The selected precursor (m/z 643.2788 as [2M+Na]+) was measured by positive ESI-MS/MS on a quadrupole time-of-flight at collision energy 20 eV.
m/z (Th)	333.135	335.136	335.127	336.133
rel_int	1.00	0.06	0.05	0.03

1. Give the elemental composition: C14H22N4O2S
2. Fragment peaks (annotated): 333.135 C14H22N4NaO2S+
